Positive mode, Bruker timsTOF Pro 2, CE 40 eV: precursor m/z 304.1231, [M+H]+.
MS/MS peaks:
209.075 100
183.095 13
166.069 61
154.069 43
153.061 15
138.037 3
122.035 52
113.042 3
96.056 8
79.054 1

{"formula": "C14H17N5OS", "smiles": "O=C(NCCc1nc2c(s1)CCCC2)Nc1cccnn1", "name": "1-(pyridazin-3-yl)-3-[2-(4,5,6,7-tetrahydro-1,3-benzothiazol-2-yl)ethyl]urea"}
